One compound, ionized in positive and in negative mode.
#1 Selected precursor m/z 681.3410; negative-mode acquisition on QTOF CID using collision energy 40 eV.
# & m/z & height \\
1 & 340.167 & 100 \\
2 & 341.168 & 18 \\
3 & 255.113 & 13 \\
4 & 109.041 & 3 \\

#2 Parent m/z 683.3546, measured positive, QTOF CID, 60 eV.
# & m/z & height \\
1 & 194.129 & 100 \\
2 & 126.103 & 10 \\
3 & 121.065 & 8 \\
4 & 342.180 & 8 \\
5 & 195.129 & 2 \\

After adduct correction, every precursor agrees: 341.1741 from 681.3410 as [2M-H]-, 341.1737 from 683.3546 as [2M+H]+.
Write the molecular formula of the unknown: C19H23N3O3. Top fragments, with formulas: from the [2M-H]- precursor, 340.167 C19H22N3O3-, 109.041 C5H5N2O-. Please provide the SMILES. Cc1ccc(CC(=O)N2CCCC(c3noc(C4CC4)n3)C2)cc1O.
